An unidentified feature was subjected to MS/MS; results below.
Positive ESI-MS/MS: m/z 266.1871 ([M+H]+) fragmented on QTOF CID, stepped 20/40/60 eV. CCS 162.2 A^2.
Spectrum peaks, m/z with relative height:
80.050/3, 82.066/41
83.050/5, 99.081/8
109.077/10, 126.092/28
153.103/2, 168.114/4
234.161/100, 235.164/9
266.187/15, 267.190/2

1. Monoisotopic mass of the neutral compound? 265.1790
2. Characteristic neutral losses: CH4O (methanol) to 234.161
3. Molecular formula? C14H23N3O2
4. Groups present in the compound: methoxy; secondary amine; piperidine
5. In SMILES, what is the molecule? c1(C2(OC)CCCC2)noc(CC2CCNCC2)n1
